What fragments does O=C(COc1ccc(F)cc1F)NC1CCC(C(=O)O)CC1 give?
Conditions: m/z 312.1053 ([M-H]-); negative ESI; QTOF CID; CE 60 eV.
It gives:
+++ [over 30%]: 89.0030 [C6HO-], 129.0155 [C6H3F2O-] | ++ [5 to 30%]: 109.0090 [C6H2FO-], 138.0354 | + [up to 5%]: 124.0766 [C7H10NO-], 136.0204 [C7H3FNO-], 142.0862 [C7H12NO2-]
Ion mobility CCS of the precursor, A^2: 179.1
